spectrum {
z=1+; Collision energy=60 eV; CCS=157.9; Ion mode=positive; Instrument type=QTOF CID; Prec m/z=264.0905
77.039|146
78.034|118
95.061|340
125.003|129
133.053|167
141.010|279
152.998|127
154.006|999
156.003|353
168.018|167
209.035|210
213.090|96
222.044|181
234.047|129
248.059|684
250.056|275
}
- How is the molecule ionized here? [M+H]+
- Molecule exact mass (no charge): 263.0825
- Which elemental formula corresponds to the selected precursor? C13H15ClN3O+
- Which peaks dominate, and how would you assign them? 248.059 C12H11ClN3O+; 209.035 C9H8ClN3O+; 141.010 C7H6ClO+
- Identify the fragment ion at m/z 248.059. C12H11ClN3O+
- Diagnostic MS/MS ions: 77.039 = phenyl
- Neutral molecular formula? C13H14ClN3O
- What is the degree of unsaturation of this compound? 8
- Which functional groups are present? methoxy, benzene ring, aryl chloride
- Suggested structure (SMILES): COc1cc(Cl)ccc1-c1nnc2n1CCCC2
